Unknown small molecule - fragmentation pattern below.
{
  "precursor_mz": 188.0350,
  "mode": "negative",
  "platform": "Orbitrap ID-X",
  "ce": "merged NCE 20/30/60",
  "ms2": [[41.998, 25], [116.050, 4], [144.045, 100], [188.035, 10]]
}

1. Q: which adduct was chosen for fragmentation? [M-H]-
2. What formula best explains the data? C10H7NO3
3. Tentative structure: O=C(O)c1c[nH]c(=O)c2ccccc12
